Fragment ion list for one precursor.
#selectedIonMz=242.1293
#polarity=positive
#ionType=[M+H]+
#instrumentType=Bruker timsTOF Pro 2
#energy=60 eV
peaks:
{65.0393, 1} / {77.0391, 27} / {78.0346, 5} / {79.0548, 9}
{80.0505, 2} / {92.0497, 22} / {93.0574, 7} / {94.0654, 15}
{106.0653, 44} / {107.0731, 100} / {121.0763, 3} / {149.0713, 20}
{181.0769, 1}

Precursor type [M+H]+; M(neutral) = 242.1293 - 1.0073 = 241.1220 Da.
Candidate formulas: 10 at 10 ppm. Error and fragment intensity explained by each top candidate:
C14H15N3O +2.1 ppm, 97%
C11H16FN3O2 -2.6 ppm, 98%
C12H20NO2P -4.7 ppm, 88%
C13H20ClNO -5.5 ppm, 87%
C7H12FN9 +8.5 ppm, 88%
Equal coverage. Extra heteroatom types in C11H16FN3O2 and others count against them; C14H15N3O stands (+2.1 ppm, RDBE 9).
Assign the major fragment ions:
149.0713 C8H9N2O+, loss of C6H7N
121.0763 C7H9N2+, loss of C7H7NO
107.0731 C7H9N+, loss of C7H7N2O
106.0653 C7H8N+, loss of C7H8N2O
94.0654 C6H8N+, loss of C8H8N2O
93.0574 C6H7N+, loss of C8H9N2O
92.0497 C6H6N+, loss of C8H10N2O
78.0346 C5H4N+, loss of C9H12N2O
77.0391 C6H5+, loss of C8H11N3O
ID: Cc1ccc(CNC(=O)c2cccc(C)n2)cn1  FORMULA: C14H15N3O
